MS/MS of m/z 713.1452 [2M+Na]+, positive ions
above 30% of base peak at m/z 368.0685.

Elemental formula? C16H13ClFN5O. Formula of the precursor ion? C32H26Cl2F2N10NaO2+. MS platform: Bruker timsTOF Pro 2. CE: 20/40/60 eV combined. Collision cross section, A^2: 283.2.
